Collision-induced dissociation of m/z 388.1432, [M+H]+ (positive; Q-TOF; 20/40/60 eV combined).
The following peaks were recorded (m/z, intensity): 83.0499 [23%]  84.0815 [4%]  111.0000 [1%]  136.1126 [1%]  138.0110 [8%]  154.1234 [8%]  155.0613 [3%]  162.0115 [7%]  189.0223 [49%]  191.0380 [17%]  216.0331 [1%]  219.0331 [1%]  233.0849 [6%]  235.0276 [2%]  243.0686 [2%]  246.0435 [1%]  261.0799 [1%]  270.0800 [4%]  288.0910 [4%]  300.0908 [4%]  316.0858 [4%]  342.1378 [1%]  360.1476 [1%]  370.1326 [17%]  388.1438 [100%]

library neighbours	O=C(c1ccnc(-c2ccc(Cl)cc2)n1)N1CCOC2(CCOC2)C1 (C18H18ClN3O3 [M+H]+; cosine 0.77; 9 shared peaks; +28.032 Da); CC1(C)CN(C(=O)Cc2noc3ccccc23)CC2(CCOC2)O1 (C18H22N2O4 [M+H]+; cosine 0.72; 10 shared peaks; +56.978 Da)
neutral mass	387.1350
candidate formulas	C20H22ClN3O3 (+2.5 ppm), C12H26ClN5O5S (+4.1 ppm), C20H22ClF4N (-4.6 ppm); 110 CHNOPSFCl formulas within 10 ppm
formula	C20H22ClN3O3
smiles	CC1(C)CN(C(=O)c2ccnc(-c3ccc(Cl)cc3)n2)CC2(CCOC2)O1
